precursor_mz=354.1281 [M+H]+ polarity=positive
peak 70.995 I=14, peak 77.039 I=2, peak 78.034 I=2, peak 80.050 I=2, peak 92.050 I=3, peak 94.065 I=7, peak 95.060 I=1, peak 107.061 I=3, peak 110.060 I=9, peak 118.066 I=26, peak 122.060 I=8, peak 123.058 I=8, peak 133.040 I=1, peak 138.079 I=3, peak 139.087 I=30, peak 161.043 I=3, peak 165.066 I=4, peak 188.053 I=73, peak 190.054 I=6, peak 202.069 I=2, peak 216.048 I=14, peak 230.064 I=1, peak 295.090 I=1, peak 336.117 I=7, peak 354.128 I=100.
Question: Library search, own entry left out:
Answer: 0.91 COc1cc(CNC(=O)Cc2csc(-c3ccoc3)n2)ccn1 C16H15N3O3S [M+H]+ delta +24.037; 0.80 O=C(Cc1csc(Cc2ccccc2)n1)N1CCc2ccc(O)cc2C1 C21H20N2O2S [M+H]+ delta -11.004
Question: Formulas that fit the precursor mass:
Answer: C19H19N3O2S (+2.9 ppm), C9H23ClF2N5O3P (+3.7 ppm), C18H18F3NO3 (-8.7 ppm); 81 CHNOPSFCl formulas within 10 ppm
Question: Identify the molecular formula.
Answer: C19H19N3O2S
Question: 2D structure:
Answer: COc1cc(CNC(=O)Cc2csc(-c3ccc(C)cc3)n2)ccn1
Question: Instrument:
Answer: Bruker timsTOF Pro 2
Question: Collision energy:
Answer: stepped 20/40/60 eV
Question: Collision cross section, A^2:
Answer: 192.0
